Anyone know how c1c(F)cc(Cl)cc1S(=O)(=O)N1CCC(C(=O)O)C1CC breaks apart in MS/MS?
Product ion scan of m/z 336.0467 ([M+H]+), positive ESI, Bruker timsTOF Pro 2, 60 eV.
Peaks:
Low [up to 5%]: 86.061 [C4H8NO+]; 93.014 [C6H2F+]; 96.046
Mid [5 to 30%]: 108.985 [C6H2Cl+]; 156.997
High [over 30%]: 128.991 [C6H3ClF+]
Ion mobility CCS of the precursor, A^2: 167.5
